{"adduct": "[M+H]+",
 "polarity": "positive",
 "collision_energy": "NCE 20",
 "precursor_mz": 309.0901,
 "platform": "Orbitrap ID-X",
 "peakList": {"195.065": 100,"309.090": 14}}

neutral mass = 308.0831
formula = C14H16N2O4S
groups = amide; methoxy; benzene ring; thiazole
smiles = N(C(=O)c1cc(OC)c(OC)c(OC)c1)c1nc(C)cs1
